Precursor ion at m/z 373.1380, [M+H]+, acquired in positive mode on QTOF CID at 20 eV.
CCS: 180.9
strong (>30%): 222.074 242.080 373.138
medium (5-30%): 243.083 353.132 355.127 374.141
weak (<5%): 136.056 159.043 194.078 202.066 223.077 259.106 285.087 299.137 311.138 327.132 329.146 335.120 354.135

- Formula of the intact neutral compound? C17H19F3N2O4
- Structure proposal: CC(C)(C(=O)O)C(=O)NC1CC(=O)N(Cc2ccccc2C(F)(F)F)C1
